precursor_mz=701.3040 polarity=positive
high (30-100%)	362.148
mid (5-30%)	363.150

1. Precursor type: [2M+Na]+
2. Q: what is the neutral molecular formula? C19H21N3O3
3. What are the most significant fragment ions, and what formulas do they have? 362.148 C19H21N3NaO3+
4. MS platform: Bruker timsTOF Pro 2
5. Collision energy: stepped 20/40/60 eV
6. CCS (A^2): 260.0
